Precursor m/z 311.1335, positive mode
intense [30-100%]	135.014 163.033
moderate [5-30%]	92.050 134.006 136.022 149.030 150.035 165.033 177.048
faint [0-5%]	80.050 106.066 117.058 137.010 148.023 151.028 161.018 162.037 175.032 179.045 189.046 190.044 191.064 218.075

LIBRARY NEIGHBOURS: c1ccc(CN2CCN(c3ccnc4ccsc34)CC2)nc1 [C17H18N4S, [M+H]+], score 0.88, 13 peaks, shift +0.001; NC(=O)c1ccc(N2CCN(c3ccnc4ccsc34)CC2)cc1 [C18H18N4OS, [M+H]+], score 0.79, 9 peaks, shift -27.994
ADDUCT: [M+H]+
FORMULA: C17H18N4S
PRECURSOR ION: C17H19N4S+
SMILES: c1cc(CN2CCN(c3ccnc4ccsc34)CC2)ccn1
INSTRUMENT: Bruker timsTOF Pro 2
COLLISION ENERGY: 60 eV
CCS: 176.7
